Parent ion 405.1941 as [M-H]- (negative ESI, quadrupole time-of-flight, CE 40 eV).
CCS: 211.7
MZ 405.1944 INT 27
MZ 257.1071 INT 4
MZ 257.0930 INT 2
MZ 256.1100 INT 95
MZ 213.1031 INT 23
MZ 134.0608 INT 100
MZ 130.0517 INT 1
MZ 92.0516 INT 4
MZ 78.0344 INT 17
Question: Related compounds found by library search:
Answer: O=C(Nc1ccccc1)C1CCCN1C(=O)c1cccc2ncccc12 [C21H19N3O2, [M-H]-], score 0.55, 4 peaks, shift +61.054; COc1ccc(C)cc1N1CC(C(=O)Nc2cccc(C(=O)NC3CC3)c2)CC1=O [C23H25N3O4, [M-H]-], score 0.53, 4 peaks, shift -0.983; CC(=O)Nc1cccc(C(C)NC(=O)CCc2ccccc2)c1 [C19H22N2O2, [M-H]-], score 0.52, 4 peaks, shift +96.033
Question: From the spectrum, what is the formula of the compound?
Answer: C23H26N4O3
Question: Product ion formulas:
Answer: 256.1100 C14H14N3O2-; 213.1031 C13H13N2O-; 134.0608 C8H8NO-; 92.0516 C6H6N-; 78.0344 C5H4N-
Question: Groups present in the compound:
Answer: amide, alcohol, benzene ring, pyridine, pyrimidine
Question: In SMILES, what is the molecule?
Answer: O=C(NCC(CO)Cc1cccnc1)c1ccc2c(=O)n3c(nc2c1)CCCCC3
